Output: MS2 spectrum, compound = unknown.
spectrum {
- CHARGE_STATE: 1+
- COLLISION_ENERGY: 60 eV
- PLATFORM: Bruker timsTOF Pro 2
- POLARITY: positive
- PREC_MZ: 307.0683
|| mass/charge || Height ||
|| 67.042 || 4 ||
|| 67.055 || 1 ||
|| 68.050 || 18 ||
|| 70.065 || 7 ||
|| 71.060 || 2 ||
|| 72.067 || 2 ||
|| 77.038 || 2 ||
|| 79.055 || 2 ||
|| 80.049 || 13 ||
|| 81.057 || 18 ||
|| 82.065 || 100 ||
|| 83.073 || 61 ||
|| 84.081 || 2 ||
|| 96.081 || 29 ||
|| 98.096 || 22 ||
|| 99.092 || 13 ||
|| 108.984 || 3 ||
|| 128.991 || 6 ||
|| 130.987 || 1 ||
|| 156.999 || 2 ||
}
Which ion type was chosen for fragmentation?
[M+H]+
Predicted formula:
C12H16ClFN2O2S
Please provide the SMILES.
CC1CN(C)CC1NS(=O)(=O)c1cc(F)ccc1Cl
